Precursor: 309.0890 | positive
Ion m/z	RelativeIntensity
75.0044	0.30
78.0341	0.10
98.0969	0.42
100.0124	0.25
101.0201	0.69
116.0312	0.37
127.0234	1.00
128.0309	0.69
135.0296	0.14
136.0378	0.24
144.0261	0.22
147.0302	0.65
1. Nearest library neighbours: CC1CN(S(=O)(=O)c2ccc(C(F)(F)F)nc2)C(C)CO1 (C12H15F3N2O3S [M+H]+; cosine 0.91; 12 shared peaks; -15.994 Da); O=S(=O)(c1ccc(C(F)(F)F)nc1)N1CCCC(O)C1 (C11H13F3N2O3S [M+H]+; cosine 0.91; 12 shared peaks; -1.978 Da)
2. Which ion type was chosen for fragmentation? [M+H]+
3. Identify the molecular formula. C12H15F3N2O2S
4. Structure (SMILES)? CC1CN(S(=O)(=O)c2ccc(C(F)(F)F)nc2)CC1C
5. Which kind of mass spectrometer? Bruker timsTOF Pro 2
6. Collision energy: 60 eV
7. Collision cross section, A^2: 166.1
